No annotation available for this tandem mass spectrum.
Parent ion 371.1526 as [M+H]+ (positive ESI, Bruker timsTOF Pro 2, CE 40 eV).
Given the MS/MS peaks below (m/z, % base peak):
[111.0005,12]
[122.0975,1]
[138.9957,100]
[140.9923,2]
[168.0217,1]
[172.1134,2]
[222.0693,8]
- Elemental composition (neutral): C21H23ClN2O2
- Output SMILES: CCc1ccc(NC(=O)C2CCN(C(=O)c3ccc(Cl)cc3)CC2)cc1
